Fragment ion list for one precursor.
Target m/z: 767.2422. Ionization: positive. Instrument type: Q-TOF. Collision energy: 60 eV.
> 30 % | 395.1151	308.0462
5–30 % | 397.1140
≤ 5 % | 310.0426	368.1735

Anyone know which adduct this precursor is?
[2M+Na]+
Give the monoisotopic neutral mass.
372.1256
PRECURSOR_FORMULA:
C36H40N8NaO6S2+
Formula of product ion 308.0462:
C14H11N3NaO2S+
From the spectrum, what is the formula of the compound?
C18H20N4O3S
Rings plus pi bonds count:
11
Groups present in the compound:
amide, morpholine, thiophene
Candidate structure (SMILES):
O=C(Nc1sc2c(c1C(=O)N1CCOCC1)CCCC2)c1cnccn1
